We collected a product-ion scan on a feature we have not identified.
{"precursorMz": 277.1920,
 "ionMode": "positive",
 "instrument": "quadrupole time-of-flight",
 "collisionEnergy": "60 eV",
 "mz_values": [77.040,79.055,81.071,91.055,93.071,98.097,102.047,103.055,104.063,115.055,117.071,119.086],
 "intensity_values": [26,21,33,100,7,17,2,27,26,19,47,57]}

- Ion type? [M+H]+
- State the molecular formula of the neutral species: C16H24N2O2
- Propose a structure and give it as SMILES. Cc1ccccc1C(C)NC(=O)NC1CCCCC1O
